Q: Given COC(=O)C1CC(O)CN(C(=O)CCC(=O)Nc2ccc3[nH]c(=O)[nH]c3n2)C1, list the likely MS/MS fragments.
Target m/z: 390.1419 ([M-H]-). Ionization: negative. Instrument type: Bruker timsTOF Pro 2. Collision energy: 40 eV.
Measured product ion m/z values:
| m/e | rel. int. |
| ----- | ----- |
| 98.0239 | 5 |
| 122.0355 | 15 |
| 144.0665 | 4 |
| 149.0468 | 100 |
| 163.0624 | 13 |
| 231.0528 | 7 |
| 245.0681 | 3 |
CCS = 191.0
